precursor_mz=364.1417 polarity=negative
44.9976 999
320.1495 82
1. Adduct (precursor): [M+HCOO]-
2. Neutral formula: C18H17N5O
3. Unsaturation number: 13
4. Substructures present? nitrile; benzene ring; pyridine; morpholine; imidazole
5. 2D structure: Cc1cc(N=CN2CCOCC2)n2c(nc3ccccc32)c1C#N
6. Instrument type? Orbitrap ID-X
7. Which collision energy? 20% (normalized)
